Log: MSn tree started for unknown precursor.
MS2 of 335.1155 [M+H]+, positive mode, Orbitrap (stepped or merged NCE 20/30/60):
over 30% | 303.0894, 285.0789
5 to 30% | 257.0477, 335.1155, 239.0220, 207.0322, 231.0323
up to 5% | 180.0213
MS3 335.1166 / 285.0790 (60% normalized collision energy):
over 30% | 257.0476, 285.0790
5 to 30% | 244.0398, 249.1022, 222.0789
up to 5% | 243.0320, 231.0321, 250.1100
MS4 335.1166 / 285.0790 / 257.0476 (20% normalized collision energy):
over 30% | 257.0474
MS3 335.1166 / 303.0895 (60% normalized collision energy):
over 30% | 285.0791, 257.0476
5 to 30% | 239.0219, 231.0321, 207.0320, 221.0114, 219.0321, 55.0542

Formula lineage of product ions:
C17H20ClN2O3+, minus CH6O2 gives C16H14ClN2O+, minus C2H4 gives C14H10ClN2O+
C17H20ClN2O3+, minus CH4O gives C16H16ClN2O2+
Q: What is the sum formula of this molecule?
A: C17H19ClN2O3
Q: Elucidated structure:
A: COC(=O)c1c(NC2CCCCC2)c2cccc(Cl)c2[nH]c1=O
Q: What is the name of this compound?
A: METHYL 8-CHLORO-4-(CYCLOHEXYLAMINO)-2-OXO-1,2-DIHYDROQUINOLINE-3-CARBOXYLATE
